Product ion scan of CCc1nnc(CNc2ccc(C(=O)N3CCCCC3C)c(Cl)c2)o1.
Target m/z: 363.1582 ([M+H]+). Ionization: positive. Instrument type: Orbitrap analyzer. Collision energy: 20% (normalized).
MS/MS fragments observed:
BIG PEAKS [above 30% of base peak]: 363.1575,265.1101
MID-SIZE PEAKS [5-30%]: 264.0532,99.0550
SMALL PEAKS [below 5%]: 126.0910,160.0755
